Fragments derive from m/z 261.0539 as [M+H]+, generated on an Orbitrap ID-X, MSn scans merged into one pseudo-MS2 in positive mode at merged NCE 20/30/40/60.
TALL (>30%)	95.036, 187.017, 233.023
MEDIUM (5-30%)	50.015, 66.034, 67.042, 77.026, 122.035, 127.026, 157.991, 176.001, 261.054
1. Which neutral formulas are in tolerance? C9H12N2O5S (-0.3 ppm), C7H6F2N6O3 (-1.2 ppm), C17H8O3 (-2.8 ppm); 21 CHNOPSFCl formulas within 5 ppm
2. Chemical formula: C9H12N2O5S
3. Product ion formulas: 233.023 C7H9N2O5S+; 187.017 C6H7N2O3S+; 157.991 C5H4NO3S+; 95.036 C5H5NO+; 67.042 C4H5N+
4. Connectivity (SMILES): CCOc1ccc(S(=O)(=O)NCC(=O)O)cn1
